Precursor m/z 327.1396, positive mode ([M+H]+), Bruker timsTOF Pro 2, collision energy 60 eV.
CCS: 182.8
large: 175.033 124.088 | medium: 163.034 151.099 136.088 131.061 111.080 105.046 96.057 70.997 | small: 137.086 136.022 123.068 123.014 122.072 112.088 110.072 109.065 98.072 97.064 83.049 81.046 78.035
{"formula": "C16H18N6S", "smiles": "CCc1nnc2n1CCN(Cc1cnc(-c3cccnc3)s1)C2", "name": "3-[5-({3-ethyl-5H,6H,7H,8H-[1,2,4]triazolo[4,3-a]pyrazin-7-yl}methyl)-1,3-thiazol-2-yl]pyridine"}
